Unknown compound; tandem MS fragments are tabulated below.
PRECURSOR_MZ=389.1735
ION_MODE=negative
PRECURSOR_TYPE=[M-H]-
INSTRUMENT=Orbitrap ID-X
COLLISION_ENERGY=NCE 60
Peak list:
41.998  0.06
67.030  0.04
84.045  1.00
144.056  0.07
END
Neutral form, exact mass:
390.1804
What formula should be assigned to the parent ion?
C21H21N6O2-
Fragment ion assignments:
144.056 C8H6N3-, 84.045 C4H6NO-, 67.030 C3H3N2-, 41.998 CNO-
Label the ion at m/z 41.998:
CNO-
What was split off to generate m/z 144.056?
C13H15N3O2
Motif-indicating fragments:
41.998 = cyanate
Assigned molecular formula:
C21H22N6O2
Double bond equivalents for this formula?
14
Functional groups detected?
lactam, urea, benzene ring, pyridine, imidazole
What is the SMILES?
n1cc(CNC(=O)Nc2ccc(CN3CCCC3=O)cc2)ccc1-n1ccnc1
